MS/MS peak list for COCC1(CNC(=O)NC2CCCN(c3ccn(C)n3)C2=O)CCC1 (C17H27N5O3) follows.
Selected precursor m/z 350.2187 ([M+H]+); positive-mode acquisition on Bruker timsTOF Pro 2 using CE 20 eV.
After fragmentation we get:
high | 195.1249
mid | 150.1035,177.1142,221.1043
low | 178.1012,350.2199
